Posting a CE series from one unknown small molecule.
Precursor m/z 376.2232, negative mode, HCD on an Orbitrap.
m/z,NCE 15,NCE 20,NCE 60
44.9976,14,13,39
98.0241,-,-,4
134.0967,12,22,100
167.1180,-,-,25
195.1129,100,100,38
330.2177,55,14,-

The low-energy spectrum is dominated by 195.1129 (C10H15N2O2-), the high-energy spectrum by 134.0967 (C9H12N-).
ADDUCT	[M+HCOO]-
FORMULA	C19H29N3O2
SMILES	CC(C)c1ccc(NC(=O)CCC(=O)NCCN2CCCC2)cc1
NAME	N~1~-(4-isopropylphenyl)-N~4~-[2-(1-pyrrolidinyl)ethyl]succinamide
